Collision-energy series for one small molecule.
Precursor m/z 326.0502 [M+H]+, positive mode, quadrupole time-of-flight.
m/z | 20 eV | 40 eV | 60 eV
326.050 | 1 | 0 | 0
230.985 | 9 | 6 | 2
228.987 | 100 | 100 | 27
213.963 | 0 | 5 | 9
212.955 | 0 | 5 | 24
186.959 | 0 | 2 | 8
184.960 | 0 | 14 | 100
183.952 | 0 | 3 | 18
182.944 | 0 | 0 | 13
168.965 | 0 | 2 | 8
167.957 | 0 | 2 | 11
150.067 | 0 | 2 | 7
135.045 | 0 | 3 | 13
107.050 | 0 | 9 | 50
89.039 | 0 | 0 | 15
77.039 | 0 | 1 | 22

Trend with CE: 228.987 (C9H10BrO2+) dominant early, 184.960 (C7H6BrO+) dominant late.
fragments: 228.987 C9H10BrO2+; 212.955 C8H6BrO2+; 184.960 C7H6BrO+; 182.944 C7H4BrO+; 167.957 C7H5Br+; 135.045 C8H7O2+; 107.050 C7H7O+; 89.039 C7H5+
formula: C13H16BrN3O2
smiles: COc1cc(Br)c(CNCc2cc[nH]n2)cc1OC
